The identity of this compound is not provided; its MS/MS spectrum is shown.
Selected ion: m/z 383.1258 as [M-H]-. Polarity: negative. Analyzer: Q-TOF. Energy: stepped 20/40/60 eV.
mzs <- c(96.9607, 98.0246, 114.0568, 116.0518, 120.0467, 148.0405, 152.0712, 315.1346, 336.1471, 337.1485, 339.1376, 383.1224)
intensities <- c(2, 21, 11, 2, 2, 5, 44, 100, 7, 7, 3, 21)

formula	C20H20N2O6
rdbe	12
smiles	COc1ccc(CNC(=O)CCN2C(=O)COc3ccccc32)cc1C(=O)O
